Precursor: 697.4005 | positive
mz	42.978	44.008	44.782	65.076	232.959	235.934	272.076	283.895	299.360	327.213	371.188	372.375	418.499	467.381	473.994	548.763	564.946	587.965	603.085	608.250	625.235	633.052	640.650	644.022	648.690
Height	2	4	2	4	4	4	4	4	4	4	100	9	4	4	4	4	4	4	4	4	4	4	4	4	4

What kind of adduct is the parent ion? [2M+H]+
Give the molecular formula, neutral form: C18H25FN4O2
Please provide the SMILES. CN(Cc1cccc(F)c1)C(=O)CN1CCC(N2CCNC2=O)CC1
MS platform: Bruker timsTOF Pro 2
CE: 20 eV
CCS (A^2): 284.1
